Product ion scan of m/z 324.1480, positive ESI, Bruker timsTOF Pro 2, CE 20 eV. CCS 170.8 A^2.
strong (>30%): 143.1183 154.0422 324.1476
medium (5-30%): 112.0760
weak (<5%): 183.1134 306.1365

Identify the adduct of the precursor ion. [M+H]+
Anyone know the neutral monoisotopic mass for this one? 323.1401
Identify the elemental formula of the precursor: C16H23ClN3O2+
Major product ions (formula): 154.0422 C8H9ClN+; 143.1183 C7H15N2O+; 112.0760 C6H10NO+
The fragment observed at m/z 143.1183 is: C7H15N2O+
Neutral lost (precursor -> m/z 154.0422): C8H14N2O2
Which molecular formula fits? C16H22ClN3O2
Degrees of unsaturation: 7
Which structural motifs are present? amide; aniline nitrogen; benzene ring; piperidine; aryl chloride
Give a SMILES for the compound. CNC(=O)C1CCN(C(=O)CNc2c(C)cccc2Cl)CC1
Molecule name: 1-{2-[(2-chloro-6-methylphenyl)amino]acetyl}-N-methylpiperidine-4-carboxamide
